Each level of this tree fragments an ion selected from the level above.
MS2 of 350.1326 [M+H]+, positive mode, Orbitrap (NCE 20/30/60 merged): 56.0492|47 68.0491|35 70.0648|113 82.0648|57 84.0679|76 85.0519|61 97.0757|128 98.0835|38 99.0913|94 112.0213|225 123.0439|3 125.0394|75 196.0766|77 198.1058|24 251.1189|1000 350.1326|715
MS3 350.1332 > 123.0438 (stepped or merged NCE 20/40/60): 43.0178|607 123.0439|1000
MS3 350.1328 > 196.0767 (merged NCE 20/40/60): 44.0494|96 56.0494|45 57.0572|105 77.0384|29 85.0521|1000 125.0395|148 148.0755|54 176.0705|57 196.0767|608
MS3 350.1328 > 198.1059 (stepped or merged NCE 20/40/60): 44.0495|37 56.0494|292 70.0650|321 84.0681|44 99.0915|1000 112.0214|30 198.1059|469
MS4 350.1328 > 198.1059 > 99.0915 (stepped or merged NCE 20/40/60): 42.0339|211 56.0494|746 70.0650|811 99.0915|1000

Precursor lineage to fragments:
C17H21FN3O2S+ -(C7H10N2S)-> C10H11FNO2+
C17H21FN3O2S+ -(C8H5FO2)-> C9H16N3S+ -(C4H5NS)-> C5H11N2+
Formula: C17H20FN3O2S
Smiles: Cc1csc(CN2CCN(C(=O)COc3ccccc3F)CC2)n1
